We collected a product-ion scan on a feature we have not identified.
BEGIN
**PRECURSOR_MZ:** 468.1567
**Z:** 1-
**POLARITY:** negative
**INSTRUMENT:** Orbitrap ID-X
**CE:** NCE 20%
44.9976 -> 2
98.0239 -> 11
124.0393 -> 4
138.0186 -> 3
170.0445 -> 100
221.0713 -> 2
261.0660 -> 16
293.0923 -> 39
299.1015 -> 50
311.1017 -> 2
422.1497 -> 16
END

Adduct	[M+HCOO]-
Formula	C23H22FN3O4
Name	EiM08-09419
Smiles	COC(=O)C(Cc1c[nH]c2ccccc12)NC(=O)C1CC(=O)N(c2ccccc2F)C1
